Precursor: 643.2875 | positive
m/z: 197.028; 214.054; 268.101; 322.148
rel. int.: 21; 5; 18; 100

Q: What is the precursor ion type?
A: [2M+H]+
Q: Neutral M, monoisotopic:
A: 321.1399
Q: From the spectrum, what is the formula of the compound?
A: C17H23NO3S
Q: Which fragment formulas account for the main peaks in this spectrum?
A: 322.148 C17H24NO3S+, 268.101 C13H18NO3S+, 197.028 C9H9O3S+
Q: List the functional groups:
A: amide; sulfone; benzene ring
Q: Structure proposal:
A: C1CC(N(C(=O)c2ccc(C)c(S(C)(=O)=O)c2)C2CCC2)C1
Q: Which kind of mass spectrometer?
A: Bruker timsTOF Pro 2
Q: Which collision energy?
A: 20/40/60 eV combined
Q: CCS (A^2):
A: 243.0
